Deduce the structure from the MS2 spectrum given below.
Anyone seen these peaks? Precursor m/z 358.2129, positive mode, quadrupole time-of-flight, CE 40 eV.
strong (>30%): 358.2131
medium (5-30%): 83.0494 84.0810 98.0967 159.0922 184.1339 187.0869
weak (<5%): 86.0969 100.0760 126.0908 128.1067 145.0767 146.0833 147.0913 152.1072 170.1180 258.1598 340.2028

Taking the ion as [M+H]+, the neutral mass is 358.2129 - 1.0073 = 357.2056 Da.
Within 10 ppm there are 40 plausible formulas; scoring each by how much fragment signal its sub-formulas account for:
C11H29FN7O3P +0.8 ppm, 82%
C13H27N9OS -0.9 ppm, 81%
C20H27N3O3 +1.1 ppm, 95%
C14H28N7O2P +4.0 ppm, 83%
C13H24FN9O2 +5.4 ppm, 85%
Formula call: C20H27N3O3 | +1.1 ppm | RDBE 9
Explaining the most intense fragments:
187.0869 C11H11N2O+, loss of C9H17NO2
184.1339 C10H18NO2+, loss of C10H10N2O
170.1180 C9H16NO2+, loss of C11H12N2O
159.0922 C10H11N2+, loss of C10H17NO3
100.0760 C5H10NO+, loss of C15H18N2O2; methylene-morpholinium
98.0967 C6H12N+, loss of C14H16N2O3
84.0810 C5H10N+, loss of C15H18N2O3
83.0494 C5H7O+, loss of C15H21N3O2
Bond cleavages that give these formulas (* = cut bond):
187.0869 *C(=O)Cn1c(CC)nc2ccccc21
170.1180 *N1CC(C)(C)OC2(CCOC2)C1
159.0922 *Cn1c(CC)nc2ccccc21
83.0494 *CC1(*)CCOC1
Formula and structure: C20H27N3O3; c1ccc2nc(CC)n(CC(=O)N3CC(C)(C)OC4(CCOC4)C3)c2c1
